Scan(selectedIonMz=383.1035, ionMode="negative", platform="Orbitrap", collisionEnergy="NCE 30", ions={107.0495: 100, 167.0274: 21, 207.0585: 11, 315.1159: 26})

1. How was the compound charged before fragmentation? [M+Cl]-
2. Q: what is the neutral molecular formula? C18H16N6O2
3. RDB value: 14
4. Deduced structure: CC(NC(=O)c1ccccc1)c1nc(-c2ccc3c(c2)nnn3C)no1
